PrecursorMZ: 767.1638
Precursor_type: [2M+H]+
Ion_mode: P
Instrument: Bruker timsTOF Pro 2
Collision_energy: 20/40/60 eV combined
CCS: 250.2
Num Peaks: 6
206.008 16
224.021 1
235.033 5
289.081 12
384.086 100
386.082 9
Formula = C16H18FN3O3S2
Groups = amide; sulfonamide; benzene ring; piperidine; thiazole; aryl fluoride
Smiles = CS(=O)(=O)NC1CCN(C(=O)c2csc(-c3ccc(F)cc3)n2)CC1
